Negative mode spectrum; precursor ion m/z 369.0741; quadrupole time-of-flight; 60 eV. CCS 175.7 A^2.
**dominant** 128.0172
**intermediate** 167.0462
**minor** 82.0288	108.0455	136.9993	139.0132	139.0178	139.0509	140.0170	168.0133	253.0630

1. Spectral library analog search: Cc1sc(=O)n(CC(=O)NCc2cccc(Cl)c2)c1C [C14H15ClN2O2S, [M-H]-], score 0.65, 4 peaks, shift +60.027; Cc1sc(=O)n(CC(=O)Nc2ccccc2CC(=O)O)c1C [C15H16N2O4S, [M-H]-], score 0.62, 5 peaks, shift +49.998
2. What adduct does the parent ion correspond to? [M+HCOO]-
3. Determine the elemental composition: C12H15F3N2O3S
4. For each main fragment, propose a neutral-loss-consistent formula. 128.0172 C5H6NOS-
5. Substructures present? amide; alcohol; pyrrolidine; thiazole; trifluoromethyl
6. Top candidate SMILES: FC(F)(F)C1(O)CCN(C(=O)Cn2c(C)c(C)sc2=O)C1
